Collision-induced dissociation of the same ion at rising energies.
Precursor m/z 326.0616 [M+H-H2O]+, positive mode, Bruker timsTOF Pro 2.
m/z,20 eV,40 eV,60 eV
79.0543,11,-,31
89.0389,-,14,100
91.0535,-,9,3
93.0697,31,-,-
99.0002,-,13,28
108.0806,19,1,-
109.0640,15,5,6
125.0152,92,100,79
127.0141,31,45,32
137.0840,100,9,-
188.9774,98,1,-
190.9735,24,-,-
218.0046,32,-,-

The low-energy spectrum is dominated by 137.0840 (C8H11NO+), the high-energy spectrum by 89.0389 (C7H5+).
- Base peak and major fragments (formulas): 218.0046 C8H9ClNO2S+; 188.9774 C7H6ClO2S+; 137.0840 C8H11NO+; 125.0152 C7H6Cl+; 109.0640 C7H9O+; 108.0806 C7H10N+; 93.0697 C7H9+; 89.0389 C7H5+
- Formula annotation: C15H18ClNO4S
- Structure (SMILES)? Cc1cccc(Cl)c1S(=O)(=O)N1CCC2(CC1)CC2C(=O)O
